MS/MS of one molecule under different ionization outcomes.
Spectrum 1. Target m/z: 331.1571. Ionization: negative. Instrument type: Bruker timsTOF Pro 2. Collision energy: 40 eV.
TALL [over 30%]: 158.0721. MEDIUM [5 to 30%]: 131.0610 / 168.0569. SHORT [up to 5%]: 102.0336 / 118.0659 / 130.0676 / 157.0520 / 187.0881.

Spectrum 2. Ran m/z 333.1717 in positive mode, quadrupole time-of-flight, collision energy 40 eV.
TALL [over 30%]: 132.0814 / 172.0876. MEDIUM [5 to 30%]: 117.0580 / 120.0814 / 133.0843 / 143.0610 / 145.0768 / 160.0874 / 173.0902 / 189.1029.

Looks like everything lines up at 332.1644 from 331.1571 as [M-H]-, 332.1644 from 333.1717 as [M+H]+ neutral.
1. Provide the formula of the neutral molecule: C20H20N4O
2. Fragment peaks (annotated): from the [M-H]- precursor, 168.0569 C10H6N3-; 158.0721 C9H8N3-; 131.0610 C8H7N2-
3. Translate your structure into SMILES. CC(=O)Nc1cccc2c1CCN(c1nc3ccccc3nc1C)C2
